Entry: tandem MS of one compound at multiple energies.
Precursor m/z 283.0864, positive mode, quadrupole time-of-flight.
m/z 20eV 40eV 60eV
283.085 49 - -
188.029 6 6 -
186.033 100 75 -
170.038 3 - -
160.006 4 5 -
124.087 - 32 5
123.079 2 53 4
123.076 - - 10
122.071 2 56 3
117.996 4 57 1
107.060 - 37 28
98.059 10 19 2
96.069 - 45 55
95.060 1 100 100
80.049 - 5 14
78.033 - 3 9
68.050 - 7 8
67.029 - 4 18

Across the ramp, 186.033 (C6H8N3O2S+) is the base peak at the low end and 95.060 (C5H7N2+) at the high end.
1. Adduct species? [M+H]+
2. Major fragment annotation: 186.033 C6H8N3O2S+; 124.087 C6H10N3+; 122.071 C6H8N3+; 117.996 C3H4NO2S+; 107.060 C6H7N2+; 98.059 C5H8NO+; 95.060 C5H7N2+; 80.049 C5H6N+
3. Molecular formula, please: C11H14N4O3S
4. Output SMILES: Cc1cc(C)nc(NS(=O)(=O)c2c(C)noc2C)n1
5. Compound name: N-(4,6-dimethylpyrimidin-2-yl)-3,5-dimethyl-1,2-oxazole-4-sulfonamide
